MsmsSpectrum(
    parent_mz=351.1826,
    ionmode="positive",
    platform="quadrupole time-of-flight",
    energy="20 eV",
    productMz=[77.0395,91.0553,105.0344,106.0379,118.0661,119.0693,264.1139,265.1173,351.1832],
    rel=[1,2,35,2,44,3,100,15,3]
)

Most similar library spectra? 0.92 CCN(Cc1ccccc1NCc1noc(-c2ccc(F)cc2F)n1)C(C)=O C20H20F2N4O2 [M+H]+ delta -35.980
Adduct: [M+H]+
Formulas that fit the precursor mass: C20H22N4O2 (+3.0 ppm), C14H24F2N4O4 (-3.5 ppm), C10H20F2N10O2 (+4.1 ppm); 45 CHNOPSFCl formulas within 10 ppm
Best-fit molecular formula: C20H22N4O2
Which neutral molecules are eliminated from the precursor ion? C4H9NO (morpholine) to 264.1139
Substructures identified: tertiary amine, aniline nitrogen, benzene ring, morpholine
Putative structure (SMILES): c1cccc(-c2nc(CNc3ccccc3CN3CCOCC3)no2)c1
